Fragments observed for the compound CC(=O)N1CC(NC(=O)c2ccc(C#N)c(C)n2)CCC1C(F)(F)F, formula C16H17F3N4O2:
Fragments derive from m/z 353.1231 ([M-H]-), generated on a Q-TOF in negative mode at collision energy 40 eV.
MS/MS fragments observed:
strong (>30%): 117.046 [C7H5N2-]
medium (5-30%): 120.027 [C4H4F2NO-] 131.062 [C8H7N2-] 133.042 159.056 [C9H7N2O-] 160.051 [C8H6N3O-] 173.054 175.051 224.082 [C13H10N3O-] 226.078 234.068 241.110 [C13H13N4O-] 254.073 291.106 [C14H13F2N4O-] 293.103 [C14H12F3N4-] 311.112 [C14H14F3N4O-]
Ion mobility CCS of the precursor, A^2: 182.9
